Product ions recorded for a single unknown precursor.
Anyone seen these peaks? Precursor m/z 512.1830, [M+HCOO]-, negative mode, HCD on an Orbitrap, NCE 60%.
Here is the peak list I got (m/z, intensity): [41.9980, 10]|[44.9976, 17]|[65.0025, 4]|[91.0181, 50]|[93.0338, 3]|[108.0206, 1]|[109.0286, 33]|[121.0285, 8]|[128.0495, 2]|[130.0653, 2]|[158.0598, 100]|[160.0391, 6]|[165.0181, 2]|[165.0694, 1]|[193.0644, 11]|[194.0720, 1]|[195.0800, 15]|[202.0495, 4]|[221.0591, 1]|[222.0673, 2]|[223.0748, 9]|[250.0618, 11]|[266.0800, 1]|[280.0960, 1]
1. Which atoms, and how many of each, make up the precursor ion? C29H26N3O6-
2. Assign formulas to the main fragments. 44.9976 CHO2-, 41.9980 CNO-
3. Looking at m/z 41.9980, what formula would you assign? CNO-
4. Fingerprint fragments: 41.9980 = cyanate
5. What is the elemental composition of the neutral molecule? C28H25N3O4
6. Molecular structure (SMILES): CN1C(=O)c2ccccc2C(C(=O)NCCc2c[nH]c3ccccc23)C1c1ccc2c(c1)OCO2
